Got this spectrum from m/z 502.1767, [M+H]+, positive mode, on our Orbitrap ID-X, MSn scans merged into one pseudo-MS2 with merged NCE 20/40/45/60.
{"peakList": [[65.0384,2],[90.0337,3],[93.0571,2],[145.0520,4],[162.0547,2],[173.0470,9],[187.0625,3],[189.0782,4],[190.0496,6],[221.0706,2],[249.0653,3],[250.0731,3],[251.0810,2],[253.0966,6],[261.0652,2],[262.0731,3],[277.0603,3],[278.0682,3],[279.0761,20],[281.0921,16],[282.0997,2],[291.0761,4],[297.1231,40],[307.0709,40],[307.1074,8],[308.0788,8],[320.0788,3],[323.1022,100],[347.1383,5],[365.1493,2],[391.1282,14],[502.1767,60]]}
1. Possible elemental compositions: C20H34ClF2N3O3S2 (-0.8 ppm), C28H24FN3O5 (-1.1 ppm), C14H26F6N7O4P (+1.2 ppm), C19H26F3N9S2 (-2.1 ppm), C22H29ClF5NO4 (-2.2 ppm); 187 CHNOPSFCl formulas within 5 ppm
2. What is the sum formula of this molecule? C28H24FN3O5
3. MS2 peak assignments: 323.1022 C18H15N2O4+, 307.0709 C17H11N2O4+, 297.1231 C17H17N2O3+, 281.0921 C16H13N2O3+, 279.0761 C16H11N2O3+
4. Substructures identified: amide, methoxy, benzene ring, pyridine, aryl fluoride
5. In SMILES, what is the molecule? COc1cc2nccc(Oc3ccc(NC(=O)C4(C(=O)Nc5ccc(F)cc5)CC4)cc3)c2cc1OC
6. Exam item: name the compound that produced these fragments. Cabozantinib
